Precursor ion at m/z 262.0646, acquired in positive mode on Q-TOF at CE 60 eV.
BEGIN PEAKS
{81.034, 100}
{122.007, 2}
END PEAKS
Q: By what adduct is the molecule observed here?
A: [M+H]+
Q: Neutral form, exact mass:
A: 261.0572
Q: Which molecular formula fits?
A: C12H11N3O2S
Q: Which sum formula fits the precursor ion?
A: C12H12N3O2S+
Q: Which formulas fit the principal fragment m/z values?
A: 81.034 C5H5O+
Q: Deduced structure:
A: Cc1ccsc1-c1nnc(NCc2ccco2)o1
Q: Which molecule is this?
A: N-[(furan-2-yl)methyl]-5-(3-methylthiophen-2-yl)-1,3,4-oxadiazol-2-amine
